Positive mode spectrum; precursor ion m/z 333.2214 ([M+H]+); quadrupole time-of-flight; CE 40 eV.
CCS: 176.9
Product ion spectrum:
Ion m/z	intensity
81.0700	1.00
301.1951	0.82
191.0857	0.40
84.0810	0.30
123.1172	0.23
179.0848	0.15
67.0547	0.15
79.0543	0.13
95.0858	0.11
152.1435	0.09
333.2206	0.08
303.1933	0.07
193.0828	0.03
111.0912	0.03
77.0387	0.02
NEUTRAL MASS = 332.2134
PRECURSOR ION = C16H33N2O3S+
NEUTRAL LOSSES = CH4O (methanol) to 301.1951
FORMULA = C16H32N2O3S
RDBE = 2
GROUPS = methoxy; tertiary amine; sulfonamide; piperidine
SMILES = COCCC1(CN2CCCC(NS(C)(=O)=O)C2)CCCCC1
